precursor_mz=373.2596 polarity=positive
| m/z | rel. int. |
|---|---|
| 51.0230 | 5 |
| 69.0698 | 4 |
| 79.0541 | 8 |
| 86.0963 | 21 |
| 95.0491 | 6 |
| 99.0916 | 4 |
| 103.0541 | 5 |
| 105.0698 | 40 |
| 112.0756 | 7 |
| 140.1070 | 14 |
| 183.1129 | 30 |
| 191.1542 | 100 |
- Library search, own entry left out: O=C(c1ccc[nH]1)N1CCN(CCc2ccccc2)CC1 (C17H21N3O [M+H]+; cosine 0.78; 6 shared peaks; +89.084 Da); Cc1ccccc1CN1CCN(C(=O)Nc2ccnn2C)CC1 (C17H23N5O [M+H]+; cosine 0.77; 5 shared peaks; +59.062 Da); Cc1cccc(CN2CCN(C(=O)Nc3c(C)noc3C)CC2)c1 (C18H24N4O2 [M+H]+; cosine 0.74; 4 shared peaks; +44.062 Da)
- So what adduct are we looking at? [M+H]+
- Empirical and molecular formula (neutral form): C21H32N4O2
- Give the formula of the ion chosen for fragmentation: C21H33N4O2+
- Structural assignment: O=C(CCNC(=O)N1CCN(CCc2ccccc2)CC1)N1CCCCC1
- Instrument: Orbitrap ID-X, MSn scans merged into one pseudo-MS2
- CE: stepped or merged NCE 15/20/30/40/60
